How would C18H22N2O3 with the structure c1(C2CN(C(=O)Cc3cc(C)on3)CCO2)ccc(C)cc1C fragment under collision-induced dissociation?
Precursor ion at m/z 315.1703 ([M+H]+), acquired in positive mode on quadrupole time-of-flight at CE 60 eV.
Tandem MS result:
91.0545 = 690 [C7H7+]
96.0449 = 409 [C5H6NO+]
105.0706 = 495 [C8H9+]
115.0548 = 626 [C9H7+]
116.0625 = 418 [C9H8+]
119.0862 = 553 [C9H11+]
129.0703 = 578 [C10H9+]
130.0656 = 371
130.0782 = 567 [C10H10+]
132.0814 = 422 [C9H10N+]
141.0706 = 331 [C11H9+]
144.0812 = 1000 [C10H10N+]
145.0889 = 365 [C10H11N+]
146.0969 = 296 [C10H12N+]
147.1051 = 295 [C10H13N+]
158.0969 = 532 [C11H12N+]
